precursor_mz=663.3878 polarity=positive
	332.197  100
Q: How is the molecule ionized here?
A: [2M+H]+
Q: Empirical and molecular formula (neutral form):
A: C18H25N3O3
Q: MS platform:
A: Bruker timsTOF Pro 2
Q: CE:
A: 20 eV
Q: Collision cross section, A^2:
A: 249.3
